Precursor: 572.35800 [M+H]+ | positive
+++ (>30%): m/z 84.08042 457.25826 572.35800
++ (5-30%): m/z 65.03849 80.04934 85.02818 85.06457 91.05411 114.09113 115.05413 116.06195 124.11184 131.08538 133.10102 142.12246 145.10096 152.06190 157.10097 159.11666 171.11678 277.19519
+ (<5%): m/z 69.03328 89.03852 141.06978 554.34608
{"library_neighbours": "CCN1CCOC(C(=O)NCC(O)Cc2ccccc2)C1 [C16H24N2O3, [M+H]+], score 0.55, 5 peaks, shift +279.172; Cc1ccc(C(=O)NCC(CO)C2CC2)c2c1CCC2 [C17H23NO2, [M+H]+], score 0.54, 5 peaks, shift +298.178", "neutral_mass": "571.3509", "candidate_formulas": "C33H49NO7 (-0.3 ppm), C29H53F4NOS2 (+0.4 ppm), C28H49F4NO6 (+2.0 ppm), C30H50FNO8 (-2.3 ppm), C25H47FN9O3P (-2.8 ppm); 83 CHNOPSFCl formulas within 5 ppm", "formula": "C33H49NO7", "fragments": "457.25826 C27H37O6+; 277.19519 C21H25+; 84.08042 C5H10N+", "diagnostic_ions": "91.05411 = benzyl/tropylium, 84.08042 = tetrahydropyridinium (piperidine type)", "class": "Fluorenes", "smiles": "Cc1c(C(C)C2NCC(C)CC2O)ccc2c1CC1C2CC=C2CC(OC3OC(CO)C(O)C(O)C3O)CCC21C", "name": "Veratrosine", "instrument": "Orbitrap ID-X, MSn scans merged into one pseudo-MS2", "collision_energy": "NCE 20/40/45/60 merged"}
